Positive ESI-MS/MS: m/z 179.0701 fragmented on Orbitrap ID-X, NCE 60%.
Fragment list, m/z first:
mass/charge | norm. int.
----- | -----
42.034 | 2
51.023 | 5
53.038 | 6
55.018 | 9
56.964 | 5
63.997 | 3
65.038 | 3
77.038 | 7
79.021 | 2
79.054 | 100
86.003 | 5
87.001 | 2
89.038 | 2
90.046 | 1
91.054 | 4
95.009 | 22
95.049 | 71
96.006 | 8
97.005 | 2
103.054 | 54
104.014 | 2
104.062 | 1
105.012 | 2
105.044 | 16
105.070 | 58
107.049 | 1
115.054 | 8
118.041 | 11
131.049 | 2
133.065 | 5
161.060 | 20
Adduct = [M+H]+
Formula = C10H10O3
Smiles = Cc1cc2c(c(C(=O)O)c1)OCC2
